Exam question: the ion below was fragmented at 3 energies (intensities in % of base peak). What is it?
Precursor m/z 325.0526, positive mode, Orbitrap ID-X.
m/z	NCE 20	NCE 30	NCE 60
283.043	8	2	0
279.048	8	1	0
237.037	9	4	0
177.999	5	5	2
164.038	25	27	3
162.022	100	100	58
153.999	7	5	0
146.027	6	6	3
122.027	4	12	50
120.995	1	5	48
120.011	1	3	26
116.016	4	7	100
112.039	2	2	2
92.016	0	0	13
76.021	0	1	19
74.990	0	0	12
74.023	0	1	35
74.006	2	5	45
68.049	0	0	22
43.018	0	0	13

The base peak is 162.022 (C5H8NO3S+) when the collision energy is low and 116.016 (C4H6NOS+) when it is high.
Adduct	[M+H]+
Fragments	164.038 C5H10NO3S+, 162.022 C5H8NO3S+, 122.027 C3H8NO2S+, 120.011 C3H6NO2S+, 116.016 C4H6NOS+, 92.016 C2H6NOS+, 76.021 C2H6NS+, 74.990 C2H3OS+
Formula	C10H16N2O6S2
Smiles	CC(=O)NC(CSSCC(NC(C)=O)C(=O)O)C(=O)O
Name	N,N'-Diacetyl-L-cystine
